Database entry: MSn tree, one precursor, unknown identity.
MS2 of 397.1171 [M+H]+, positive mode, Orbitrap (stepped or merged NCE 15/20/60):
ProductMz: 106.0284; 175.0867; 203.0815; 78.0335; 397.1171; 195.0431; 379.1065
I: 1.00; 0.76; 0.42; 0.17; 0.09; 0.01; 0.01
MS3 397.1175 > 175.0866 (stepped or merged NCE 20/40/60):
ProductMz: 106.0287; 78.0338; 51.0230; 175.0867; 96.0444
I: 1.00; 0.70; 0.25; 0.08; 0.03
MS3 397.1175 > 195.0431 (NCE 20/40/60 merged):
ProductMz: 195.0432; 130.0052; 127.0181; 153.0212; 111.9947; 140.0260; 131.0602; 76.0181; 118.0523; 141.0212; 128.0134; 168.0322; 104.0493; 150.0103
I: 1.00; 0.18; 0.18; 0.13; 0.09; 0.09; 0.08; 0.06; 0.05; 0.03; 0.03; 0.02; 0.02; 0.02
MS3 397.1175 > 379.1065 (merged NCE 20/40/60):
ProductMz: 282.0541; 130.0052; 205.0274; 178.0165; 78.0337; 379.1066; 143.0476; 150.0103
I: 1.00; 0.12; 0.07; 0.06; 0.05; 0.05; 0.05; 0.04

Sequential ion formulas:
C19H18ClN6O2+ -(C9H7ClN4O)-> C10H11N2O+
C19H18ClN6O2+ -(C11H10N2O2)-> C8H8ClN4+
C19H18ClN6O2+ -(H2O)-> C19H16ClN6O+
1. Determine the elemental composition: C19H17ClN6O2
2. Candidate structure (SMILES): O=C(Nc1ccn(-c2ncccc2Cl)n1)C1CCCN1C(=O)c1ccncc1
